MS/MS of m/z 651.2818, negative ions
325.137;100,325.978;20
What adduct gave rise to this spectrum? [2M-H]-
Mass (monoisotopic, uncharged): 326.1442
Q: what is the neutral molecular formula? C16H20F2N2O3
What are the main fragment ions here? 325.137 C16H19F2N2O3-
Report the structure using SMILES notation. CC(C)(CC(=O)NC1CCN(c2ccc(F)cc2F)C1)C(=O)O
Name: 3-{[1-(2,4-difluorophenyl)pyrrolidin-3-yl]carbamoyl}-2,2-dimethylpropanoic acid
Instrument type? Bruker timsTOF Pro 2
Collision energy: 20 eV
CCS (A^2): 239.8
